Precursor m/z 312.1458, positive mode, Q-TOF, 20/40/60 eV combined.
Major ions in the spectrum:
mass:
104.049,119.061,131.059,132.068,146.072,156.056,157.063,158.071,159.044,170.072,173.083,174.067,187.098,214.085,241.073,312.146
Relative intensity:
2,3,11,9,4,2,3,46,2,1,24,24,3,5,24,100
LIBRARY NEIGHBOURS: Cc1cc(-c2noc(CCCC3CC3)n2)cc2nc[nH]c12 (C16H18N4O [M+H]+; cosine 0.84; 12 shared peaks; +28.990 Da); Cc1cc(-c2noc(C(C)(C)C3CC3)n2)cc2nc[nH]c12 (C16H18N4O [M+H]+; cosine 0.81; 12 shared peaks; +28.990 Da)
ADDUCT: [M+H]+
NEUTRAL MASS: 311.1382
FORMULA: C16H17N5O2
PRECURSOR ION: C16H18N5O2+
FRAGMENTS: 241.073 C12H9N4O2+, 173.083 C9H9N4+, 131.059 C8H7N2+
SMILES: C(=O)(Cc1nc(-c2cc(C)c3[nH]cnc3c2)no1)NCC1CC1
